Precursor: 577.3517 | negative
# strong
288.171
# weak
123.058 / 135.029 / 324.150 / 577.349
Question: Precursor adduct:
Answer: [2M-H]-
Question: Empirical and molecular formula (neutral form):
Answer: C16H23N3O2
Question: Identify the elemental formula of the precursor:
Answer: C32H45N6O4-
Question: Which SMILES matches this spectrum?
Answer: O=C(NCc1cncc(O)c1)C1NCCC2CCCCC21
Question: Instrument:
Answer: Bruker timsTOF Pro 2
Question: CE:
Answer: stepped 20/40/60 eV
Question: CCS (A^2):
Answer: 235.4
